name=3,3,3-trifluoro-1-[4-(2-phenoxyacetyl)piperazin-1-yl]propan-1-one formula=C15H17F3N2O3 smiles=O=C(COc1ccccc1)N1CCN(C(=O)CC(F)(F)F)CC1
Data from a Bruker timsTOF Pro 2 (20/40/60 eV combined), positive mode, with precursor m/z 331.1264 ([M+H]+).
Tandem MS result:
Strong (30-100%): 77.039, 107.049, 209.090, 331.127
Medium (5-30%): 68.050, 79.054, 99.092, 111.005, 154.048, 180.063, 195.074, 197.090, 237.084
Weak (0-5%): 70.066, 84.068, 181.062
Ion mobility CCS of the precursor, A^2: 174.8
